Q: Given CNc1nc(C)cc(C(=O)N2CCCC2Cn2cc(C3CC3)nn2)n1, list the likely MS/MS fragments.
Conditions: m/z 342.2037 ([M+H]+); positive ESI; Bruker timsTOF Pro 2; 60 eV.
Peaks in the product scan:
```text
#1 95.0612 <100> <C5H7N2+>
#2 122.0720 <68> <C6H8N3+>
#3 81.0459 <39>
#4 233.1405 <7> <C12H17N4O+>
#5 78.0347 <4> <C5H4N+>
#6 105.0457 <3> <C6H5N2+>
#7 163.0986 <2> <C8H11N4+>
```
Collision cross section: 180.3
